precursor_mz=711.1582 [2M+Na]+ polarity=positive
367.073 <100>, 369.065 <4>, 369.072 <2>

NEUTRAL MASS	344.0831
FORMULA	C17H16N2O4S
INSTRUMENT	Bruker timsTOF Pro 2
COLLISION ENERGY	20 eV
CCS	257.7
